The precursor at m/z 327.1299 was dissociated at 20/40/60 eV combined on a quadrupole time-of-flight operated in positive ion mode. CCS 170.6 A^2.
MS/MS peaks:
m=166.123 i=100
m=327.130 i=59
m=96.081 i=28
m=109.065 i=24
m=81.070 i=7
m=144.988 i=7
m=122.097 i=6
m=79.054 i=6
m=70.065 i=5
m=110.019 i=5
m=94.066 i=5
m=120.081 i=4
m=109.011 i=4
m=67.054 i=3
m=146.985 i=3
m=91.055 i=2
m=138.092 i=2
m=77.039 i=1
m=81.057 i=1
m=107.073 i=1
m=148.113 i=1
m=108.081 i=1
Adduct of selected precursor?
[M+H]+
Top-ranked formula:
C16H23ClN2OS
What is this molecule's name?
N-[2-(5-chlorothiophen-2-yl)ethyl]-1-(1-methylpiperidin-4-yl)cyclopropane-1-carboxamide
Any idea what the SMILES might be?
C1CN(C)CCC1C1(C(=O)NCCc2ccc(Cl)s2)CC1
